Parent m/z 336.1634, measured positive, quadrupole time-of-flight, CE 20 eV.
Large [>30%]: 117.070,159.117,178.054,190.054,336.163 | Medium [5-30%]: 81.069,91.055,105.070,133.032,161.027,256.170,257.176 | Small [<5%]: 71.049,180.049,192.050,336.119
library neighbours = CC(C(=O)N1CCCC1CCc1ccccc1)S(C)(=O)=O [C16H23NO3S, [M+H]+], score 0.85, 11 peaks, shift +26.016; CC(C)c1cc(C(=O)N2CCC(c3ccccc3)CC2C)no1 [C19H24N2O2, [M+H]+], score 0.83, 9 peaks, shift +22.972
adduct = [M+H]+
neutral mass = 335.1555
candidate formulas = C18H25NO3S (+1.8 ppm), C13H20F3N5O2 (-2.3 ppm), C14H27ClN3O2P (+9.5 ppm); 38 CHNOPSFCl formulas within 10 ppm
formula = C18H25NO3S
fragments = 257.176 C17H23NO+; 256.170 C17H22NO+; 190.054 C7H12NO3S+; 178.054 C6H12NO3S+; 161.027 C6H9O3S+; 159.117 C12H15+; 117.070 C9H9+; 91.055 C7H7+
smiles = CC1C(Cc2ccccc2)CCN1C(=O)C1(S(C)(=O)=O)CCC1
name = 3-benzyl-1-(1-methanesulfonylcyclobutanecarbonyl)-2-methylpyrrolidine
